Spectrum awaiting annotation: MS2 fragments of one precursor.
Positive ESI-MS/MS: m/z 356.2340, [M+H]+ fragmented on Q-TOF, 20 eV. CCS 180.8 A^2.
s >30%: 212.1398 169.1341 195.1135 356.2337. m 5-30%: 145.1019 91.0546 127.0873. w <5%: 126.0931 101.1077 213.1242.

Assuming [M+H]+, what neutral mass results? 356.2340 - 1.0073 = 355.2267 Da.
Neutral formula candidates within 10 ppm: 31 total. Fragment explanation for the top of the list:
C18H30FN3O3 -1.1 ppm, 99%
C21H29N3O2 +2.1 ppm, 98%
C14H26FN9O +6.4 ppm, 98%
C18H33N3O2S -7.4 ppm, 98%
Equal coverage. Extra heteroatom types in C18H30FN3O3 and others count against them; C21H29N3O2 stands (+2.1 ppm, RDBE 9).
Taking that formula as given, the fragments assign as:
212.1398 C10H18N3O2+, loss of C11H12
195.1135 C10H15N2O2+, loss of C11H15N
169.1341 C9H17N2O+, loss of C12H13NO
145.1019 C11H13+, loss of C10H17N3O2
127.0873 C6H11N2O+, loss of C15H19NO
126.0931 C7H12NO+, loss of C14H18N2O
91.0546 C7H7+, loss of C14H23N3O2; benzyl/tropylium
Cleavage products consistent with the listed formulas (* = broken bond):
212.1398 *NC(=O)N1CCCN(C(=O)C2CC2)CC1
195.1135 *C(=O)N1CCCN(C(=O)C2CC2)CC1
169.1341 *N1CCCN(C(=O)C2CC2)CC1
145.1019 *C(Cc1ccccc1)C1CC1
Formula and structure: C21H29N3O2; O=C(NC(Cc1ccccc1)C1CC1)N1CCCN(C(=O)C2CC2)CC1
